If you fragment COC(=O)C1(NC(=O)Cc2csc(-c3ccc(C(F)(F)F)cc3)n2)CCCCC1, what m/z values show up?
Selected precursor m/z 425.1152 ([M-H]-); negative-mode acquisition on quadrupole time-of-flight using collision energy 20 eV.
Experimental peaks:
msms = {425.1152: (17, "C20H20F3N2O3S-"), 393.0897: (100, "C19H16F3N2O2S-"), 350.0841: (21, "C18H15F3NOS-"), 349.0998: 6, 242.0260: 4, 222.0608: 8}
